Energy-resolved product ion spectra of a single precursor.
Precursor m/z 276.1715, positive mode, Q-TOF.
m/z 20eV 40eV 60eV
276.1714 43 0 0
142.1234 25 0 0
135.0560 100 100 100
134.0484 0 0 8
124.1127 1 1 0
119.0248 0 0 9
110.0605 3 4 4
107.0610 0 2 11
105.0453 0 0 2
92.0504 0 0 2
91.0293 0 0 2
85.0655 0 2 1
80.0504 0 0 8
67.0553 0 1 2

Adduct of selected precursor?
[M+H]+
Give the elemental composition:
C15H21N3O2
Can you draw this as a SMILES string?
Cc1cnccc1NC(=O)N1CC(C)OC2(CCC2)C1
So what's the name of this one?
6-methyl-N-(3-methylpyridin-4-yl)-5-oxa-8-azaspiro[3.5]nonane-8-carboxamide
